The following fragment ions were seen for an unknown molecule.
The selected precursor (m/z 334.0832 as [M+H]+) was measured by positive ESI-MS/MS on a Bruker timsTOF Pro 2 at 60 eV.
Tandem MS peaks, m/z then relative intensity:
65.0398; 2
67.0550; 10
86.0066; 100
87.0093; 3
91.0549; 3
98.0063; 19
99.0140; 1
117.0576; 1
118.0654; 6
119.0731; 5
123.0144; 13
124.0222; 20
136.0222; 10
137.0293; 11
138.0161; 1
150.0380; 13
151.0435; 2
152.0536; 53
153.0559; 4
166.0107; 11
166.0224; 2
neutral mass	333.0747
precursor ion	C16H14F2N3OS+
formula	C16H13F2N3OS
rdbe	11
groups	amide, nitrile, benzene ring, thiazole, aryl fluoride
smiles	N#Cc1cc(F)c(C(=O)NC2(c3nccs3)CCCC2)c(F)c1
